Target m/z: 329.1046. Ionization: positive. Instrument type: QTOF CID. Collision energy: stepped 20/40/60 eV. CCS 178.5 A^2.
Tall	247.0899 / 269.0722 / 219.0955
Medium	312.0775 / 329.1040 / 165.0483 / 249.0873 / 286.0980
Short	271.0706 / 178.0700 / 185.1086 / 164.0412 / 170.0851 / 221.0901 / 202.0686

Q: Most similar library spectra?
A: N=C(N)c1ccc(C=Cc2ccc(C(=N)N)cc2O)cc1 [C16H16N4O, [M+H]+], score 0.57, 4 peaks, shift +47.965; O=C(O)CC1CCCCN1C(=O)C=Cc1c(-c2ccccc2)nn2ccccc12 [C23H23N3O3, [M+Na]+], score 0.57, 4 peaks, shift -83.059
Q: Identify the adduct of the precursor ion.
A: [M+Na]+
Q: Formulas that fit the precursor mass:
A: C15H24Cl2O2 (+0.1 ppm), C9H21F2N2O5P (-0.8 ppm), C14H18N4O2S (+1.1 ppm), C11H16F6N2O (-4.3 ppm), C19H15FN2O (-4.8 ppm); 43 CHNOPSFCl formulas within 10 ppm
Q: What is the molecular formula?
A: C14H18N4O2S
Q: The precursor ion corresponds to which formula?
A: C14H18N4NaO2S+
Q: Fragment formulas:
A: 269.0722 C13H14N2NaOS+; 247.0899 C13H15N2OS+; 219.0955 C12H15N2S+
Q: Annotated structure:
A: Cc1cc(C)c(C#N)c(SC(C(=O)NC(N)=O)C(C)C)n1
Q: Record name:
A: {2-[(3-cyano-4,6-dimethylpyridin-2-yl)sulfanyl]-3-methylbutanoyl}urea
